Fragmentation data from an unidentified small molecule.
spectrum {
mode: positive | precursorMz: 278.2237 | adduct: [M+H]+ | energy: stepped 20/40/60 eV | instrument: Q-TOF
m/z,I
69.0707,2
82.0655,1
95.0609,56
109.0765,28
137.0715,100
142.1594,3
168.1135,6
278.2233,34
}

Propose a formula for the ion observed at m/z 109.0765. C6H9N2+
Which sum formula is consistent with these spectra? C16H27N3O
What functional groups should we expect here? amide, pyrazole
Putative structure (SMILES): CC(C1CCCCC1)N(C)C(=O)CCc1ccn(C)n1
